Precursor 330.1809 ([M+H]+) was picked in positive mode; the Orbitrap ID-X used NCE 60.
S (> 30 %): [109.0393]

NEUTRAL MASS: 329.1739
CANDIDATE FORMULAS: C18H23N3O3 (-1.0 ppm), C10H25ClFN7O2 (-1.8 ppm), C11H23N9OS (-3.0 ppm), C13H26F3N3OS (-3.8 ppm); 17 CHNOPSFCl formulas within 5 ppm
FORMULA: C18H23N3O3
SMILES: Cc1c(C(=O)NCC(C(=O)O)c2ccccc2)cnn1C(C)(C)C
